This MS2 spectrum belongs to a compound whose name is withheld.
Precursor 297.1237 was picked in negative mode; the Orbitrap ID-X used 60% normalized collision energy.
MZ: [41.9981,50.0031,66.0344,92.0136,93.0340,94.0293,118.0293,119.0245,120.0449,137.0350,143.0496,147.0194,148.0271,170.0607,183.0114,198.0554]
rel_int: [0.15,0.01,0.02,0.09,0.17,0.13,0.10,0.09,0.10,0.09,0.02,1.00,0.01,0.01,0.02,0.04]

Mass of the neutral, [M-H]- basis: 297.1237 + 1.0073 = 298.1310 Da
Formula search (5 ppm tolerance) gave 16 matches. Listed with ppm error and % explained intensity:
C12H19ClN6O +0.3 ppm, 45%
C11H19N6O2P +0.9 ppm, 99%
C17H18N2O3 -2.6 ppm, 99%
C10H15FN8O2 +2.6 ppm, 98%
Tie-break: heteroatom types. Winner C17H18N2O3 (-2.6 ppm, RDBE 10); runner-up C11H19N6O2P needs more element kinds.
Annotated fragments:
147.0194 C7H3N2O2-, loss of C10H14O
137.0350 C6H5N2O2-, loss of C11H12O
120.0449 C7H6NO-, loss of C10H11NO2
119.0245 C6H3N2O-, loss of C11H14O2
118.0293 C7H4NO-, loss of C10H13NO2
94.0293 C5H4NO-, loss of C12H13NO2
93.0340 C6H5O-, loss of C11H12N2O2
92.0136 C5H2NO-, loss of C12H15NO2
41.9981 CNO-, loss of C16H17NO2; cyanate
Bond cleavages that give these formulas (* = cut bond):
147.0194 *C(*)NC(=O)c1cc[nH]c(=O)c1
137.0350 *NC(=O)c1cc[nH]c(=O)c1
94.0293 *c1cc[nH]c(=O)c1
93.0340 *Oc1ccccc1*
All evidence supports C17H18N2O3 with the connectivity CC1(C)CC(NC(=O)c2cc[nH]c(=O)c2)c2ccccc2O1.
